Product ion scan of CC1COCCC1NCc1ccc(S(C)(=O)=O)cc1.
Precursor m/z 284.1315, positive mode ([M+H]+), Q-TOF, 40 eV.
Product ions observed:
69.070:5 77.039:6 79.055:8 81.070:11 91.054:5 99.080:6 106.066:5 107.050:100 169.032:9 186.059:8
